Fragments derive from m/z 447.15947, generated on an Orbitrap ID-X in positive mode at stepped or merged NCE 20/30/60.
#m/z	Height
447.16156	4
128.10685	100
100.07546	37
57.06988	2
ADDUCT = [M+H]+
NEUTRAL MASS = 446.1521
CANDIDATE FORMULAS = C13H26ClF2N8O3P (0.0 ppm), C22H24ClFN4O3 (+0.2 ppm), C20H20F2N6O4 (+1.8 ppm), C20H23FN6O3S (-3.2 ppm), C14H31ClN6O4S2 (-3.3 ppm); 126 CHNOPSFCl formulas within 5 ppm
FORMULA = C22H24ClFN4O3
PRECURSOR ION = C22H25ClFN4O3+
CLASS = Organoheterocyclic compounds > Diazanaphthalenes > Benzodiazines
SMILES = c1(Cl)cc(Nc2ncnc3cc(OC)c(OCCCN4CCOCC4)cc23)ccc1F
NAME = Gefitinib
